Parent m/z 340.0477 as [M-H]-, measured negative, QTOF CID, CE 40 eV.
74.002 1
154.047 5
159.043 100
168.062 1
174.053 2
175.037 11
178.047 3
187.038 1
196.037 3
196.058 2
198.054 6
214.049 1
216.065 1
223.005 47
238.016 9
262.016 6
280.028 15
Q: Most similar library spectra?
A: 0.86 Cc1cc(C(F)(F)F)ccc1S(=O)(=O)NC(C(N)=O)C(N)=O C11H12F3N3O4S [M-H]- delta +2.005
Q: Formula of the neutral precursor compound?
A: C12H14F3NO5S
Q: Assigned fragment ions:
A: 280.028 C12H10NO5S-; 159.043 C8H6F3-
Q: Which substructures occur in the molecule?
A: ester; alcohol; methoxy; sulfonamide; benzene ring; trifluoromethyl
Q: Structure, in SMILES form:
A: COC(=O)C(O)CNS(=O)(=O)c1ccc(C(F)(F)F)cc1C
